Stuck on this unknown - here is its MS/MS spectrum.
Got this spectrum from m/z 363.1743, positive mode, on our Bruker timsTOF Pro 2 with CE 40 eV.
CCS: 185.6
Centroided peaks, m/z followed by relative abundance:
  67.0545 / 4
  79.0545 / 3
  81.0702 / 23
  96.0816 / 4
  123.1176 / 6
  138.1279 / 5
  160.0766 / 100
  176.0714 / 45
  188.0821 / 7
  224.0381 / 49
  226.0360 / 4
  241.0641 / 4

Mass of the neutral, [M+H]+ basis: 363.1743 - 1.0073 = 362.1670 Da
Elemental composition C19H26N2O3S (+1.7 ppm, RDBE 8), picked from 74 formulas within 10 ppm.
How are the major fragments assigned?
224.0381 C10H10NO3S+, loss of C9H17N
160.0766 C10H10NO+, loss of C9H17NO2S
138.1279 C9H16N+, loss of C10H11NO3S
123.1176 C9H15+, loss of C10H12N2O3S
81.0702 C6H9+, loss of C13H18N2O3S
Structural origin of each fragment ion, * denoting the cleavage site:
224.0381 *S(=O)(=O)c1ccc(N2CCCC2=O)cc1
160.0766 *c1ccc(N2CCCC2=O)cc1
138.1279 *N1C(C)CC2CCCCC21
123.1176 *C(C)CC1CCCCC1*
Result: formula C19H26N2O3S, SMILES CC1CC2CCCCC2N1S(=O)(=O)c1ccc(N2CCCC2=O)cc1
